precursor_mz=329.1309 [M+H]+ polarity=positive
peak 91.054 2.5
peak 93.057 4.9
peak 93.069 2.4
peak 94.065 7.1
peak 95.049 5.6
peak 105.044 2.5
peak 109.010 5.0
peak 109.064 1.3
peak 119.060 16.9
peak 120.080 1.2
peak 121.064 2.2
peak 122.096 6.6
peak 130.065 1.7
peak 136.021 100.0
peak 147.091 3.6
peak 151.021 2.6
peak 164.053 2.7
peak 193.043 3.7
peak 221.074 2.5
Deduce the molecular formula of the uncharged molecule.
C18H20N2O2S
Annotated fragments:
136.021 C7H6NS+, 122.096 C8H12N+, 95.049 C6H7O+, 94.065 C6H8N+, 93.057 C6H7N+
SMILES:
CCN(C(=S)NC(=O)COc1ccc(C)cc1)c1ccccc1
Identify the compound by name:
N-[ethyl(phenyl)carbamothioyl]-2-(4-methylphenoxy)acetamide
Instrument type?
Orbitrap ID-X
CE:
NCE 60
